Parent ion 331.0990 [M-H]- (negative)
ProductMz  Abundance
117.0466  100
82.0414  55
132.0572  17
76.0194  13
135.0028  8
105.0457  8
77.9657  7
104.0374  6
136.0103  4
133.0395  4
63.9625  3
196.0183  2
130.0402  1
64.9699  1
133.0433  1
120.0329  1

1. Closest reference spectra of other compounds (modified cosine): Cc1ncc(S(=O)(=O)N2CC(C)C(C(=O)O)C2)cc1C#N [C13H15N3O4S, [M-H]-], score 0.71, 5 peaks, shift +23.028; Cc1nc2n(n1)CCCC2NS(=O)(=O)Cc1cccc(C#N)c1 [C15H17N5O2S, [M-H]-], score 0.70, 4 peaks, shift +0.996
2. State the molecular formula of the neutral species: C14H16N6O2S
3. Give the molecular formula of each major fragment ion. 132.0572 C7H6N3-; 117.0466 C7H5N2-; 82.0414 C3H4N3-
4. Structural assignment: Cc1nc2n(n1)CCCC2NS(=O)(=O)c1cnc(C)c(C#N)c1
5. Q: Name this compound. 5-cyano-6-methyl-N-{2-methyl-5H,6H,7H,8H-[1,2,4]triazolo[1,5-a]pyridin-8-yl}pyridine-3-sulfonamide
6. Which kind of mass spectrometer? Bruker timsTOF Pro 2
7. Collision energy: 60 eV
8. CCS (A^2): 173.8
